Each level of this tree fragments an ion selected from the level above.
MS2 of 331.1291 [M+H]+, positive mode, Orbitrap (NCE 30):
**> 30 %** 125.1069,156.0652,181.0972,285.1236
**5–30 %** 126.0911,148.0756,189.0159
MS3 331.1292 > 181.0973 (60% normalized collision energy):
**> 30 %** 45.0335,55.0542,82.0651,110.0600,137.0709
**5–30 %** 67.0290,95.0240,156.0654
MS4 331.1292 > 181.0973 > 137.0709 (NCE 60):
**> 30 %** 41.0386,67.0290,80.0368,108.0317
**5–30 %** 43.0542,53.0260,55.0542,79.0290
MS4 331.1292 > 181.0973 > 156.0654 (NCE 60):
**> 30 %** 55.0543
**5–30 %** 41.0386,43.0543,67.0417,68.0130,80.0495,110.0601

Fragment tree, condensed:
C17H19N2O5+ -(C8H6O3)-> C9H13N2O2+ -(C2H4O)-> C7H9N2O+
formula	C17H18N2O5
smiles	CCCc1nc(C(=O)N2CCOc3ccccc3C2C(=O)O)co1
